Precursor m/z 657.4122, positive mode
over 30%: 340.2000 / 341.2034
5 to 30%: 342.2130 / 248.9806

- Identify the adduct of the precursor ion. [2M+Na]+
- Chemical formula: C18H27N3O2
- DBE: 7
- Instrument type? Bruker timsTOF Pro 2
- Which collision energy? 40 eV
- Collision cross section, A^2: 260.8
